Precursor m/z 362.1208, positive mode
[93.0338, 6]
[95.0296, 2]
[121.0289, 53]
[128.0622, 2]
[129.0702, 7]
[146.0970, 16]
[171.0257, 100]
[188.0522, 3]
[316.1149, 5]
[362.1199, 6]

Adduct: [M+H]+
Formula: C19H17F2NO4
Smiles: O=C(O)C1CCC(c2ccccc2)N1C(=O)c1ccc(OC(F)F)cc1
Instrument: Bruker timsTOF Pro 2
Collision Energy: stepped 20/40/60 eV
Ccs: 176.4
